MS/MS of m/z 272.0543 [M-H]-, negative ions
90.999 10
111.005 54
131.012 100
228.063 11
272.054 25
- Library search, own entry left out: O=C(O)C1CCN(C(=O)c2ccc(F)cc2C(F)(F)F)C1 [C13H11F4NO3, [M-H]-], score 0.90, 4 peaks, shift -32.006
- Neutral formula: C12H10F3NO3
- What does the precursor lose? CO2 (carbon dioxide) to 228.063
- Output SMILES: O=C(O)C1CCN(C(=O)c2ccc(F)c(F)c2F)C1
- Which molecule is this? 1-(2,3,4-trifluorobenzoyl)pyrrolidine-3-carboxylic acid
- MS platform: Bruker timsTOF Pro 2
- Energy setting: 20/40/60 eV combined
- Collision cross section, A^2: 166.3
